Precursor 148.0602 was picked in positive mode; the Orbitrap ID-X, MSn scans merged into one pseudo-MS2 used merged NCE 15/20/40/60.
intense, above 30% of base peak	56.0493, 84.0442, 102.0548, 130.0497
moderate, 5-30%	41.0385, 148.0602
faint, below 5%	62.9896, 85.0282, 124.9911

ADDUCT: [M+H]+
CANDIDATE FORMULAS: C5H9NO4 (-1.6 ppm)
FORMULA: C5H9NO4
FRAGMENTS: 130.0497 C5H8NO3+, 102.0548 C4H8NO2+, 84.0442 C4H6NO+, 56.0493 C3H6N+, 41.0385 C3H5+
CLASS: Organic acids and derivatives > Carboxylic acids and derivatives > Amino acids, peptides, and analogues
NAME: D-glutamic acid
SMILES: NC(CCC(=O)O)C(=O)O
REPORTED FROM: Caenorhabditis elegans, Pisum sativum, among others
